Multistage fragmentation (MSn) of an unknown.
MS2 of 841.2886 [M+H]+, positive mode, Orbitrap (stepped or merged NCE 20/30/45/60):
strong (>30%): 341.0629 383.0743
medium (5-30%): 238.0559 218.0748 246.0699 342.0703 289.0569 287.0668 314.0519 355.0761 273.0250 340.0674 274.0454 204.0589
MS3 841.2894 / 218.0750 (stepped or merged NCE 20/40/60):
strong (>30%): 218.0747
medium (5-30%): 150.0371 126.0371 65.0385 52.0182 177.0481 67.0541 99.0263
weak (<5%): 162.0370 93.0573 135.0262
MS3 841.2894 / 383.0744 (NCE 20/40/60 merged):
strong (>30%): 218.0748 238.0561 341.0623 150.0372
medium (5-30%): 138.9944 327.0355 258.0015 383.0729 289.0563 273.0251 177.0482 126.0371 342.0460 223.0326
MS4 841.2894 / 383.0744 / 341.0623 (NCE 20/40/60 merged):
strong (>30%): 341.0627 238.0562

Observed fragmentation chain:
C42H46ClN8O7S+, minus C31H34ClN5O7 gives C11H12N3S+
What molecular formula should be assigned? C42H45ClN8O7S. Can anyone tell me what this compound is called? dBET6. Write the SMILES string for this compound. Cc1sc2c(c1C)C(c1ccc(Cl)cc1)=NC(CC(=O)NCCCCCCCCNC(=O)COc1cccc3c1C(=O)N(C1CCC(=O)NC1=O)C3=O)c1nnc(C)n1-2.
